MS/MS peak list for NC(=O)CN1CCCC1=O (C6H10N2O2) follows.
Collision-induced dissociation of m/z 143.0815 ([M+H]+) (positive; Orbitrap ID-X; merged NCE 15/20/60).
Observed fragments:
98.060 : 100 <C5H8NO+> / 126.055 : 42 <C6H8NO2+> / 70.065 : 36 <C4H8N+>
69.033 : 26 <C4H5O+> / 41.039 : 6 <C3H5+> / 68.049 : 4 <C4H6N+>
143.082 : 2 <C6H11N2O2+>
